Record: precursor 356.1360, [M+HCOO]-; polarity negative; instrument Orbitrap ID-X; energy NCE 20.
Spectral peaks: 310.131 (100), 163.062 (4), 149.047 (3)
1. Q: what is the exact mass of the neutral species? 311.1382
2. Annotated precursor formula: C17H18N5O4-
3. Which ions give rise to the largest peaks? 310.131 C16H16N5O2-, 163.062 C7H7N4O-
4. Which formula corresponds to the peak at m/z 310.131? C16H16N5O2-
5. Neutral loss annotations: CH2O2 (formic acid from the adduct) to 310.131
6. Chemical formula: C16H17N5O2
7. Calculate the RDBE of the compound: 11
8. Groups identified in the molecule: amide; benzene ring; pyrazole; pyrimidine
9. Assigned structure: Cc1ccc(NC(=O)Cn2cnc3c(cnn3C)c2=O)cc1C
10. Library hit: N-(3,4-dimethylphenyl)-2-{1-methyl-4-oxo-1H,4H,5H-pyrazolo[3,4-d]pyrimidin-5-yl}acetamide
